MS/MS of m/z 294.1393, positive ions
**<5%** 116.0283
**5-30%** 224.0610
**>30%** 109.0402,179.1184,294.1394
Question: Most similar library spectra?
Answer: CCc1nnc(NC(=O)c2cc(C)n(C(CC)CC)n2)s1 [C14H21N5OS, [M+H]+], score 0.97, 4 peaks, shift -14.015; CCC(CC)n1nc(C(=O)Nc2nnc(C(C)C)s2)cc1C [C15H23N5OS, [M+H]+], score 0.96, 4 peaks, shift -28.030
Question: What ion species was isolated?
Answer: [M+H]+
Question: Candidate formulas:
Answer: C12H24ClN3OS (-2.9 ppm), C13H19N5OS (+3.4 ppm), C9H19N5O6 (-5.2 ppm), C15H17F2N3O (-6.6 ppm), C12H23NO5S (+7.9 ppm); 23 CHNOPSFCl formulas within 10 ppm
Question: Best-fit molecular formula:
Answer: C13H19N5OS
Question: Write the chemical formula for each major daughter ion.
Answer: 224.0610 C8H10N5OS+; 179.1184 C10H15N2O+; 116.0283 C3H6N3S+; 109.0402 C5H5N2O+
Question: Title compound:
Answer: 5-methyl-N-(5-methyl-1,3,4-thiadiazol-2-yl)-1-(pentan-3-yl)-1H-pyrazole-3-carboxamide
Question: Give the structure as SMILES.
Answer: C(C)C(CC)n1nc(C(=O)Nc2nnc(C)s2)cc1C
Question: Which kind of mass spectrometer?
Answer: Bruker timsTOF Pro 2
Question: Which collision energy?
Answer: stepped 20/40/60 eV
Question: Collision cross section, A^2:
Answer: 171.1
